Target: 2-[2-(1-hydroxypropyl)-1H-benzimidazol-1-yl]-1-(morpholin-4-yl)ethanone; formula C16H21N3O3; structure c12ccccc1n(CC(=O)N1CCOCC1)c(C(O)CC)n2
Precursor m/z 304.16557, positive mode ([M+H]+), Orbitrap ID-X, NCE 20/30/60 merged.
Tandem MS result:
56.04937 4 C3H6N+
58.06500 4 C3H8N+
70.06492 5 C4H8N+
72.08057 2 C4H10N+
86.05980 15 C4H8NO+
100.07547 59 C5H10NO+
128.07040 4 C6H10NO2+
131.06017 2 C8H7N2+
156.06802 3 C10H8N2+
157.07590 6 C10H9N2+
171.09165 15 C11H11N2+
199.08662 5 C12H11N2O+
246.12388 9 C13H16N3O2+
286.15526 100 C16H20N3O2+
304.16553 62 C16H22N3O3+
